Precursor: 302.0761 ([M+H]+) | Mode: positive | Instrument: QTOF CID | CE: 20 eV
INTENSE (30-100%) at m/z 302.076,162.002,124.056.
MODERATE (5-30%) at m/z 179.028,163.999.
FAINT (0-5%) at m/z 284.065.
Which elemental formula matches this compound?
C15H12FN3OS
Tentative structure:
CC(NC(=O)c1ccc2ncsc2c1)c1ncccc1F
